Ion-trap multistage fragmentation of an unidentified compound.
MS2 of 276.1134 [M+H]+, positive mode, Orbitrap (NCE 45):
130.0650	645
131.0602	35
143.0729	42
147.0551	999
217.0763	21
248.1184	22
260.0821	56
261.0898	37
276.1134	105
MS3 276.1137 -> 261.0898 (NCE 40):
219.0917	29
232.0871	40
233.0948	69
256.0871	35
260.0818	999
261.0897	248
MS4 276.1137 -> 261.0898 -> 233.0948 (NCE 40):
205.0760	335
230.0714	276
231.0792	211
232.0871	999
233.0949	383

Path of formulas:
C17H14N3O+ -(CH3)-> C16H11N3O+ -(CO)-> C15H11N3+
Formula	C17H13N3O
Smiles	Cn1cc(C=C2C(=O)Nc3cccnc32)c2ccccc21
